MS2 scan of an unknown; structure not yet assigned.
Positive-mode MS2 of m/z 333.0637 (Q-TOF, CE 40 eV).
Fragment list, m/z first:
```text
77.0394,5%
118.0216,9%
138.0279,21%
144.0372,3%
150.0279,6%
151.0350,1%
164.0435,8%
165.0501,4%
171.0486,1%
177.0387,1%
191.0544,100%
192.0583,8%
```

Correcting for [M+H]+, the parent compound comes out at 333.0637 - 1.0073 = 332.0564 Da.
98 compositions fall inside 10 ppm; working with C12H11F3N4O2S (+2.8 ppm; RDBE 8).
Major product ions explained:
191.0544 C6H6F3N4+, loss of C6H6O2S
164.0435 C5H5F3N3+, loss of C7H7NO2S
150.0279 C4H3F3N3+, loss of C8H9NO2S
144.0372 C5H4F2N3+, loss of C7H8FNO2S
138.0279 C3H3F3N3+, loss of C9H9NO2S
118.0216 C3H2F2N3+, loss of C9H10FNO2S
Interpreted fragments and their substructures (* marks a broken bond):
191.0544 *N1CCn2c(nnc2C(F)(F)F)C1
138.0279 *c1nnc(C(F)(F)F)n1*
The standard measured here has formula C12H11F3N4O2S and structure O=S(=O)(c1ccccc1)N1CCn2c(nnc2C(F)(F)F)C1.
